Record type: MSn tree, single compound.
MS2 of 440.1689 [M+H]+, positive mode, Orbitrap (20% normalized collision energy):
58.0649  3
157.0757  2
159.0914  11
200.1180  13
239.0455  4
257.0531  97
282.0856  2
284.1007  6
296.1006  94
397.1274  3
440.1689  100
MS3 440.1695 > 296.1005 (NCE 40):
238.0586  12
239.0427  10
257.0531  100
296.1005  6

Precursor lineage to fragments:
C23H21F3N5O+ -(C9H8N2)-> C14H13F3N3O+
FORMULA: C23H20F3N5O
SMILES: N#Cc1ccc(N2CCCN(C(=O)c3ccn(-c4cccc(C(F)(F)F)c4)n3)CC2)cc1
